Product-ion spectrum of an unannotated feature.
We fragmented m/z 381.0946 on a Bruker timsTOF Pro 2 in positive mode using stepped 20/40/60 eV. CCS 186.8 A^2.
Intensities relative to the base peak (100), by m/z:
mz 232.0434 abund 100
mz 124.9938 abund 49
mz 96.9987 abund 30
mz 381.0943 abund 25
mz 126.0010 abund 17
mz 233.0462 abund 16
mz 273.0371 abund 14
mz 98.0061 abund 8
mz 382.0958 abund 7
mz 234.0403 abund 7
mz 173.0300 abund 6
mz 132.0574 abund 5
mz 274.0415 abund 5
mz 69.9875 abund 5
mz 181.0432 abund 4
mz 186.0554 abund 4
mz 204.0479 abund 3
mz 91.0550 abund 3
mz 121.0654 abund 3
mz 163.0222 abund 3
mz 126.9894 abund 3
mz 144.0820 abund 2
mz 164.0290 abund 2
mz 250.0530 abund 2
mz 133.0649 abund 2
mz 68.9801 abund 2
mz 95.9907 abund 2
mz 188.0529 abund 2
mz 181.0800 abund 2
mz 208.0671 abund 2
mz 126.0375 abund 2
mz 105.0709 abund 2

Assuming [M+H]+, what neutral mass results? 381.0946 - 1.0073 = 380.0873 Da.
My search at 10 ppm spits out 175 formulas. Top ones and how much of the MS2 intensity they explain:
C17H18ClFN4OS -0.2 ppm, 91%
C10H18ClN8O4P -1.0 ppm, 91%
C9H13F5N6O5 +1.5 ppm, 94%
C15H14F2N6O2S +1.6 ppm, 92%
C17H20N2O4S2 +2.3 ppm, 98%
In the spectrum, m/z 68.9801 is attributed to C3HS+ from C17H20N2O4S2, which C9H13F5N6O5 cannot reproduce.
In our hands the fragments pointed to C17H20N2O4S2: +2.3 ppm, RDBE 9.
Annotated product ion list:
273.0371 C10H13N2O3S2+, loss of C7H8O
232.0434 C12H10NO2S+, loss of C5H11NO2S
124.9938 C5H3NOS+, loss of C12H18NO3S
98.0061 C4H4NS+, loss of C13H17NO4S
96.9987 C4H3NS+, loss of C13H18NO4S
Parts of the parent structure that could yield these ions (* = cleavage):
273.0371 *Cc1nc(C(=O)N(C)C2CCS(=O)(=O)C2)cs1
232.0434 *C(=O)c1csc(COc2ccc(C)cc2)n1
124.9938 *Cc1nc(C(*)=O)cs1
98.0061 *Cc1nc(*)cs1
The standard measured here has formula C17H20N2O4S2 and structure Cc1ccc(OCc2nc(C(=O)N(C)C3CCS(=O)(=O)C3)cs2)cc1.
